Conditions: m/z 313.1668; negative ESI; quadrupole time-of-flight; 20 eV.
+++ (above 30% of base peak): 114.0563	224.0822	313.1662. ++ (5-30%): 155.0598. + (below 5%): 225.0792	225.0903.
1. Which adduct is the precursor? [M-H]-
2. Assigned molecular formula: C17H22N4O2
3. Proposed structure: CC(C)(O)CNC(=O)NC(C)c1ccc(-c2cncnc2)cc1
